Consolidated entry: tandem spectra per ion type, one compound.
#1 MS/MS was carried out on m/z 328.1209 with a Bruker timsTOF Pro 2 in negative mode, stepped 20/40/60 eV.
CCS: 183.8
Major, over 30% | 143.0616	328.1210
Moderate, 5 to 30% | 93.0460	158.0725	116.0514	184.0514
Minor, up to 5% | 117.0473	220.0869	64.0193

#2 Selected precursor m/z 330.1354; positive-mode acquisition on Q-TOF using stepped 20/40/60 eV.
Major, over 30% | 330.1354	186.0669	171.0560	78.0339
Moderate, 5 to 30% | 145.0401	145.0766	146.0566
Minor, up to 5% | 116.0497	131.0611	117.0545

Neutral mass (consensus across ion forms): 329.1282 from 328.1209 as [M-H]-; 329.1281 from 330.1354 as [M+H]+
State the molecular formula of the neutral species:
C19H15N5O
Main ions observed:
from the [M+H]+ precursor, 186.0669 C10H8N3O+, 171.0560 C10H7N2O+, 145.0766 C9H9N2+, 78.0339 C5H4N+
What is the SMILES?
Cc1c(C(=O)Nc2cnc3ccccc3c2)cnn1-c1ccccn1
